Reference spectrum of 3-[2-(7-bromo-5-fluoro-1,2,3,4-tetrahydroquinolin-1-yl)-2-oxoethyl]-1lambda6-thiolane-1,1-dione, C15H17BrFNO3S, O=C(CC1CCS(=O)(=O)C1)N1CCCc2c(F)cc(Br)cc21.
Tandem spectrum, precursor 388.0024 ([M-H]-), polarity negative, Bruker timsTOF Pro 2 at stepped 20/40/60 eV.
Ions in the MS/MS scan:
# +++, above 30% of base peak
78.9192 [Br-]; 78.9858 [CH3O2S-]; 159.0121 [C6H7O3S-]; 227.9829 [C9H8BrFN-]
# ++, 5-30%
95.0505 [C6H7O-]
# +, below 5%
156.9972 [C6H5O3S-]; 229.0196; 291.0240
